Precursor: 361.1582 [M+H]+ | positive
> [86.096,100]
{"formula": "C19H24N2O3S", "precursor_ion": "C19H25N2O3S+", "fragments": "86.096 C5H12N+", "groups": "ester, amide, methoxy, tertiary amine, benzene ring, thiophene", "smiles": "CCN(CC)CCC(=O)Nc1sc(-c2ccccc2)cc1C(=O)OC", "instrument": "Orbitrap ID-X", "collision_energy": "NCE 30"}
